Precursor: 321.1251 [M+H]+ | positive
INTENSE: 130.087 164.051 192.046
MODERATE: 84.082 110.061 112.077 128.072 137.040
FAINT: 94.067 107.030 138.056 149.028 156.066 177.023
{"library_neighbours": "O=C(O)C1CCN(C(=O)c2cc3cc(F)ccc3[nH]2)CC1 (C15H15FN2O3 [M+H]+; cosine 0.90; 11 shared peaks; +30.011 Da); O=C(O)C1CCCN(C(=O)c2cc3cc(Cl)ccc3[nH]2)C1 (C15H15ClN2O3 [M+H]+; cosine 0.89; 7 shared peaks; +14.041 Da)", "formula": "C16H17FN2O4", "precursor_ion": "C16H18FN2O4+", "groups": "carboxylic acid, amide, methoxy, benzene ring, indole, piperidine, aryl fluoride", "smiles": "COc1ccc(F)c2[nH]c(C(=O)N3CCC(C(=O)O)CC3)cc12", "instrument": "Bruker timsTOF Pro 2", "collision_energy": "40 eV", "ccs": "175.5"}
